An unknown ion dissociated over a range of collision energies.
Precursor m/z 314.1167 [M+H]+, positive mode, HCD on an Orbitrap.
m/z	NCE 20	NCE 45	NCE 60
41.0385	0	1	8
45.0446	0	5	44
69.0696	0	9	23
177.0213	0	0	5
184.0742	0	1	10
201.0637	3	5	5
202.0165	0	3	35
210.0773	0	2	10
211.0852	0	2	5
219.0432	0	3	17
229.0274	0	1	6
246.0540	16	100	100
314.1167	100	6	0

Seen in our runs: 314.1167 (C16H17ClN5+) tops the low-energy scan, 246.0540 (C11H9ClN5+) tops the high-energy scan.
FORMULA: C16H16ClN5
SMILES: Clc1ccccc1-n1ncc2c(NC3CCCC3)ncnc21
